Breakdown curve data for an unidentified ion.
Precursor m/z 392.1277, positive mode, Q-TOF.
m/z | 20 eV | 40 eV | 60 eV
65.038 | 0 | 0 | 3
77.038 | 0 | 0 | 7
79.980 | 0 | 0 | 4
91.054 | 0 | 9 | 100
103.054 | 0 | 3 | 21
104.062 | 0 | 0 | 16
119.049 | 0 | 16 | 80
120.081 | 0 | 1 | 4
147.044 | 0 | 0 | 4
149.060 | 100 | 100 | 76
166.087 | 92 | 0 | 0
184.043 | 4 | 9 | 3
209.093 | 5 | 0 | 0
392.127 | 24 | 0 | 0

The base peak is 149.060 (C9H9O2+) when the collision energy is low and 91.054 (C7H7+) when it is high.
Q: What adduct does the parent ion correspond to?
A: [M+H]+
Q: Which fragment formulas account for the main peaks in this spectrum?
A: 166.087 C9H12NO2+; 149.060 C9H9O2+; 119.049 C8H7O+; 104.062 C8H8+; 103.054 C8H7+; 91.054 C7H7+
Q: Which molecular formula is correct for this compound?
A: C18H21N3O5S
Q: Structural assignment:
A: CC(NC(=O)NCCc1ccc2c(c1)OCO2)c1cccc(S(N)(=O)=O)c1
